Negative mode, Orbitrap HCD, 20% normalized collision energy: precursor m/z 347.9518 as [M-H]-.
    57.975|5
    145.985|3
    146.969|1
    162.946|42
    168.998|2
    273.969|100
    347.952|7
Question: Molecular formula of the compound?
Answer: C11H9ClFN3OS3
Question: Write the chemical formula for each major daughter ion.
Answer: 273.969 C9H6ClFN3S2-, 162.946 C3H3N2S3-, 145.985 C3H4N3S2-, 57.975 CNS-
Question: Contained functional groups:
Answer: amide; thioether; benzene ring; aryl fluoride; aryl chloride
Question: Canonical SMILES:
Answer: CSc1nsc(SCC(=O)Nc2ccc(F)c(Cl)c2)n1
